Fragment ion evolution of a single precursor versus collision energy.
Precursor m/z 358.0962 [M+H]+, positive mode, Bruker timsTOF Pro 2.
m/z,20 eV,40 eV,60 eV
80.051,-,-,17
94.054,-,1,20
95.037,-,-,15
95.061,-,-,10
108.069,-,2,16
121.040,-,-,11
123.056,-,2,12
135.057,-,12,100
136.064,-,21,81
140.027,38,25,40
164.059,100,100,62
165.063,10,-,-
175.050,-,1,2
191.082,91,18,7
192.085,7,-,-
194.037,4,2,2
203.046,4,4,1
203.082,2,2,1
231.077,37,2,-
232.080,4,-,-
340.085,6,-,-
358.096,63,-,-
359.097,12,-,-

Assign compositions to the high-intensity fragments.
231.077 C12H11N2O3+; 191.082 C10H11N2O2+; 140.027 C7H7ClN+; 123.056 C6H7N2O+; 121.040 C6H5N2O+; 108.069 C6H8N2+; 95.061 C5H7N2+; 94.054 C5H6N2+
Formula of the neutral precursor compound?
C18H16ClN3O3
Record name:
7-{[1-(3-chlorophenyl)-2-oxopyrrolidin-3-yl]amino}-3,4-dihydro-2H-1,4-benzoxazin-3-one
SMILES:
O=C1COc2cc(NC3CCN(c4cccc(Cl)c4)C3=O)ccc2N1
